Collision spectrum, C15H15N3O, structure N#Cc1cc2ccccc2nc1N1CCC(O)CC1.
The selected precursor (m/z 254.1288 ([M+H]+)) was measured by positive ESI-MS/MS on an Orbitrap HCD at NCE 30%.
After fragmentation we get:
INTENSE (>30%): 182.0715, 208.0871, 236.1184
MODERATE (5-30%): 157.0761, 219.0919, 254.1289
FAINT (<5%): 55.0542, 67.0542
